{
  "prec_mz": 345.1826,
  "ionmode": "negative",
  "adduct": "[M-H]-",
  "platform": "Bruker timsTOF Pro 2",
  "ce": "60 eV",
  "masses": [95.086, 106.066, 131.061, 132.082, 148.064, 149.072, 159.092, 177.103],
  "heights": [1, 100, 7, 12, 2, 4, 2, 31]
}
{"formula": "C19H26N2O4", "smiles": "C1CCC(CC(=O)Nc2ccc(C(=O)NCC)cc2C)(C(=O)O)CC1"}
